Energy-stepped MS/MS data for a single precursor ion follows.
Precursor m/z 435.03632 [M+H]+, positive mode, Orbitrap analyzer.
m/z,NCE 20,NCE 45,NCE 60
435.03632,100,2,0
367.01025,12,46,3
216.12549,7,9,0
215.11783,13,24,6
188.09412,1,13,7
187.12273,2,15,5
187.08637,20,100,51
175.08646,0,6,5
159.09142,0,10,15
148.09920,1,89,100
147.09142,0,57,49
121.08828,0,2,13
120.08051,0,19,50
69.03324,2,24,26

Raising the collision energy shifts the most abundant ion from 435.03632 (C19H20BrN2O3S+) to 148.09920 (C9H12N2+).
Formula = C19H19BrN2O3S
Smiles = O=C(C1CC1)N1CCCc2ccc(NS(=O)(=O)c3ccc(Br)cc3)cc21
